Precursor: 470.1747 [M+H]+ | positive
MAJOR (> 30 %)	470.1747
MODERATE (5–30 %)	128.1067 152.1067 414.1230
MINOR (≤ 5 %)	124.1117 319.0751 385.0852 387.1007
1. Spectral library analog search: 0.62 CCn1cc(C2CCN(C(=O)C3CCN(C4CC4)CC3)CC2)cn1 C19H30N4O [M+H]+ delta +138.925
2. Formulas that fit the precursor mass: C24H25ClFN5O2 (-1.4 ppm), C20H31F3NO4PS (+2.3 ppm), C19H33ClF5NS2 (+2.4 ppm); 126 CHNOPSFCl formulas within 5 ppm
3. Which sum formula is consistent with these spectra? C24H25ClFN5O2
4. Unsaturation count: 14
5. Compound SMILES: c1cc(Nc2ncnc3cc(OC)c(NC(=O)C=CCN4CCCCC4)cc23)cc(Cl)c1F
6. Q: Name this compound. Dacomitinib
7. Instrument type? Orbitrap ID-X
8. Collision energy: 20% (normalized)
